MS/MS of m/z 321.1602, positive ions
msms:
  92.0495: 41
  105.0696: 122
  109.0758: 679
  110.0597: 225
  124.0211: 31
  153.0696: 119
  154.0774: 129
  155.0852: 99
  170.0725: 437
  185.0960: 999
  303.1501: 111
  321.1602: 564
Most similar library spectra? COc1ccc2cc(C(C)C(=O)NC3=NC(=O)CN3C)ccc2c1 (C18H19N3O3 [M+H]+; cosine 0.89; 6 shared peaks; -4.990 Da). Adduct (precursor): [M+H]+. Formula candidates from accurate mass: C20H20N2O2 (+1.4 ppm), C14H26Cl2N4 (-1.7 ppm), C15H21ClN6 (+4.1 ppm), C19H25ClO2 (-4.3 ppm); 19 CHNOPSFCl formulas within 5 ppm. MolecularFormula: C20H20N2O2. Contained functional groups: amide; methoxy; benzene ring; pyridine. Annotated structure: COc1ccc2cc(C(C)C(=O)NCc3ccccn3)ccc2c1. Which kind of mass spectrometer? Orbitrap ID-X. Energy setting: stepped or merged NCE 20/30/60.
